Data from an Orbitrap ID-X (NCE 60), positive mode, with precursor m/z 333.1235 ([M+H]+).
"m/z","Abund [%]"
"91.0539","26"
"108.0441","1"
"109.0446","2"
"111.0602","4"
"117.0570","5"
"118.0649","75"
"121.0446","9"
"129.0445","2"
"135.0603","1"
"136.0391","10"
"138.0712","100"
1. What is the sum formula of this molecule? C17H17FN2O4
2. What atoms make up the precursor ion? C17H18FN2O4+
3. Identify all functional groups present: methoxy, urea, benzene ring, aryl fluoride
4. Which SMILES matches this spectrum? COC(CNC(=O)Nc1ccc2c(c1)OCO2)c1cccc(F)c1
